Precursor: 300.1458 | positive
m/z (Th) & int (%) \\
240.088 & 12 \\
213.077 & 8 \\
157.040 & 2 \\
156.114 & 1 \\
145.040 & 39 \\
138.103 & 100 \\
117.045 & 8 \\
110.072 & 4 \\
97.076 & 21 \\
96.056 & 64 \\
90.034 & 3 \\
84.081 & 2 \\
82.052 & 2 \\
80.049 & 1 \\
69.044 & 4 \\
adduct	[M+H]+
candidate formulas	C15H17N5O2 (+1.0 ppm), C9H22ClN5O4 (+8.3 ppm), C8H22N5O5P (+8.9 ppm); 24 CHNOPSFCl formulas within 10 ppm
formula	C15H17N5O2
fragments	240.088 C12H10N5O+; 145.040 C8H5N2O+; 138.103 C7H12N3+; 117.045 C7H5N2+; 110.072 C5H8N3+; 96.056 C4H6N3+
smiles	CCCn1c(C)nnc1COC(=O)c1cccc2cn[nH]c12
instrument	Bruker timsTOF Pro 2
collision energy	40 eV
ccs	167.5
